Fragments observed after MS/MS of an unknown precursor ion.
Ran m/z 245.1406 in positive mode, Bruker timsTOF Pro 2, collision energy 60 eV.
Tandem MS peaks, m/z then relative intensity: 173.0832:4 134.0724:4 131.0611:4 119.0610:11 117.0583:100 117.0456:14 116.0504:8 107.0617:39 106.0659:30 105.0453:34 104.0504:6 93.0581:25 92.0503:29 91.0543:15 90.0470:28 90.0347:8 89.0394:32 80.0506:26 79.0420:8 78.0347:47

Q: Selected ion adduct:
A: [M+H]+
Q: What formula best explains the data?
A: C13H16N4O
Q: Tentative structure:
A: c1ccc(-c2n[nH]cc2NC2CCOCC2)nc1
